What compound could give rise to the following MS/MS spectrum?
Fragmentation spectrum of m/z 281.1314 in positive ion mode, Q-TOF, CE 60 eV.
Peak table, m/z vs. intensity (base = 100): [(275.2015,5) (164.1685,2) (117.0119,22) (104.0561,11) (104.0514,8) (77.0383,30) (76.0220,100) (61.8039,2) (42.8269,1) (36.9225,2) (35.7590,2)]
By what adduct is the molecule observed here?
[M+H]+
Neutral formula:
C14H20N2O2S
2D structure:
Cc1ccccc1OCCNC(=O)N1CCSCC1
